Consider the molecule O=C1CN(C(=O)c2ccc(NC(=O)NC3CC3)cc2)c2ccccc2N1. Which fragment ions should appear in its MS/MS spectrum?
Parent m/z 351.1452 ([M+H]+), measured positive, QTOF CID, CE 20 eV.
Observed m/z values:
<351.1446, 50> = C19H19N4O3+
<294.0879, 29> = C16H12N3O3+
<266.0922, 11> = C15H12N3O2+
<203.0817, 100> = C11H11N2O2+
<146.0240, 12> = C8H4NO2+
<120.0446, 12> = C7H6NO+
Ion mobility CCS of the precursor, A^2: 189.0
